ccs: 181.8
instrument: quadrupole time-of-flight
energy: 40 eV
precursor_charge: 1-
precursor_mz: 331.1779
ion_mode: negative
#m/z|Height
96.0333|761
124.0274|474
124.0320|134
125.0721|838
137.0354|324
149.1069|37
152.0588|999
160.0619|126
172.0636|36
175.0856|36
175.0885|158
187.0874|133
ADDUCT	[M-H]-
FORMULA	C17H24N4O3
SMILES	CCc1onc(C)c1NC(=O)C1CCOC1c1c(C)nn(C)c1C
